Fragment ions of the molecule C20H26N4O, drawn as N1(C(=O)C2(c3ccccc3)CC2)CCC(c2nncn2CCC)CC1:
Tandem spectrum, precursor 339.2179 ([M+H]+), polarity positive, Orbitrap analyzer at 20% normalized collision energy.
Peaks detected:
• 117.069   0.19
• 145.064   0.08
• 193.144   0.04
• 195.160   0.08
• 339.218   1.00
